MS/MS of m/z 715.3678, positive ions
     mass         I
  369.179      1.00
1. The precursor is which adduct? [2M+Na]+
2. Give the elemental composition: C19H26N2O4
3. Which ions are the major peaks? 369.179 C19H26N2NaO4+
4. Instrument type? Bruker timsTOF Pro 2
5. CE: 40 eV
6. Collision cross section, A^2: 265.9
